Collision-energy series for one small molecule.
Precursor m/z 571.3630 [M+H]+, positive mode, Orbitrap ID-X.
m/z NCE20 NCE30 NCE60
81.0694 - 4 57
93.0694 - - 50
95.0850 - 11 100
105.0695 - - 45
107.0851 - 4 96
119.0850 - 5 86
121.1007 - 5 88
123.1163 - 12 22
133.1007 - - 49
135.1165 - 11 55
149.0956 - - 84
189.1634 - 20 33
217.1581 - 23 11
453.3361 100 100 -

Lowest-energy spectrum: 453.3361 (C30H45O3+) on top. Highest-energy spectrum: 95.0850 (C7H11+) on top.
Top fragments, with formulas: 453.3361 C30H45O3+, 217.1581 C15H21O+, 189.1634 C14H21+, 149.0956 C10H13O+, 135.1165 C10H15+, 133.1007 C10H13+, 123.1163 C9H15+, 121.1007 C9H13+. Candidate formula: C34H50O7. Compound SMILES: CC1(C(=O)O)CCC2(C)CCC3(C)C(=CC(=O)C4C5(C)CCC(OC(=O)CCC(=O)O)C(C)(C)C5CCC43C)C2C1. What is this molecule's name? carbenoxolone.
